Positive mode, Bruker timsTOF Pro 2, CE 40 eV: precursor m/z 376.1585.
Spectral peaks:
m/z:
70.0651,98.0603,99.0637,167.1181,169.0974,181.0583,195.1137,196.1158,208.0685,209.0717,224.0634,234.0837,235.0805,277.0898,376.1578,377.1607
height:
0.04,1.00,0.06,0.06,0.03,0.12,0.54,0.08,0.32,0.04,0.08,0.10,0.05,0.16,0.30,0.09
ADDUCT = [M+H]+
FORMULA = C18H19F2N5O2
SMILES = O=C(C(=O)N1CCN(c2ncnc3c(F)c(F)ccc23)CC1)N1CCCC1
